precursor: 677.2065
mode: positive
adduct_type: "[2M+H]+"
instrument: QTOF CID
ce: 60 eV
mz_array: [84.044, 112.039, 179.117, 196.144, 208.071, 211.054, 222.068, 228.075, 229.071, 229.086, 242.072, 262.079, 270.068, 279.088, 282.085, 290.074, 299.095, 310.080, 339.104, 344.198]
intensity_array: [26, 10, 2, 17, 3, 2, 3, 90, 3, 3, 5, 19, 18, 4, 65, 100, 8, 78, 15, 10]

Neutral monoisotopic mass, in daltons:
338.0991
Based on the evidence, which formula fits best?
C15H13F3N4O2
Assign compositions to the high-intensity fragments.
310.080 C14H11F3N3O2+; 290.074 C14H10F2N3O2+; 282.085 C13H11F3N3O+; 228.075 C10H9F3N3+; 84.044 C4H6NO+
In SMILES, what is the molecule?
N1CC(C(=O)Nc2cnn(-c3ccccc3)c2C(F)(F)F)CC1=O
